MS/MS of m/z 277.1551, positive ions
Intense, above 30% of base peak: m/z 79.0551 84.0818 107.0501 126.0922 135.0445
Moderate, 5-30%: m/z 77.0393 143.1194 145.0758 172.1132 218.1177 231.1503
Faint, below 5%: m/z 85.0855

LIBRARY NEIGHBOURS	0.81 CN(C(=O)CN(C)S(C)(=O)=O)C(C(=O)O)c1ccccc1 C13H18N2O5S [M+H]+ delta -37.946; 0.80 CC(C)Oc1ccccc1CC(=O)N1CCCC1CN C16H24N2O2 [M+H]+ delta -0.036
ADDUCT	[M+H]+
CANDIDATE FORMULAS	C8H20N8OS (-0.9 ppm), C15H20N2O3 (+1.6 ppm), C10H21ClN6O (+4.7 ppm), C14H25ClO3 (-5.1 ppm), C13H17FN6 (-7.4 ppm); 13 CHNOPSFCl formulas within 10 ppm
FORMULA	C15H20N2O3
FRAGMENTS	172.1132 C12H14N+; 143.1194 C7H15N2O+; 135.0445 C8H7O2+; 126.0922 C7H12NO+; 107.0501 C7H7O+; 84.0818 C5H10N+; 79.0551 C6H7+; 77.0393 C6H5+
SMILES	CC(=O)NC1CCCN(C(C(=O)O)c2ccccc2)C1
NAME	2-(3-acetamidopiperidin-1-yl)-2-phenylacetic acid
INSTRUMENT	Bruker timsTOF Pro 2
COLLISION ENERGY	40 eV
CCS	161.9
